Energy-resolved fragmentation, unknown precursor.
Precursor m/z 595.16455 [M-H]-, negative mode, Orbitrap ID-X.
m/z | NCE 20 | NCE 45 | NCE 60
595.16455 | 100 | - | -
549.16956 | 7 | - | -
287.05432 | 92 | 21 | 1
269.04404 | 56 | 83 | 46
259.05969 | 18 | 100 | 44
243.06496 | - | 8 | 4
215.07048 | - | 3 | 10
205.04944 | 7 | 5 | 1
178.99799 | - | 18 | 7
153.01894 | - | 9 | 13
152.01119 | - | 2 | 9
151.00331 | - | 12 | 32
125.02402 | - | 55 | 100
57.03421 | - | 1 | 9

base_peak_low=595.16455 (C27H31O15-); base_peak_high=125.02402 (C6H5O3-)
Q: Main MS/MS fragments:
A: 287.05432 C15H11O6-, 269.04404 C15H9O5-, 259.05969 C14H11O5-, 178.99799 C8H3O5-, 153.01894 C7H5O4-, 151.00331 C7H3O4-, 125.02402 C6H5O3-
Q: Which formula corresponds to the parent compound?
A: C27H32O15
Q: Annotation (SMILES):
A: CC1OC(OCC2OC(Oc3cc(O)cc4c3C(=O)C(O)(Cc3ccc(O)cc3)O4)C(O)C(O)C2O)C(O)C(O)C1O
